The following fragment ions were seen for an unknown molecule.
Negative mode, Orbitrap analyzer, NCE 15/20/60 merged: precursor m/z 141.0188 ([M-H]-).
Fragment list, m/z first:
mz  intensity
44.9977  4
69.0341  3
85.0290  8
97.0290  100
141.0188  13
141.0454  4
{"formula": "C6H6O4", "smiles": "OC(=O)C=CC=CC(=O)O", "name": "trans,trans-Muconic acid", "main_family": "Nocardiaceae"}
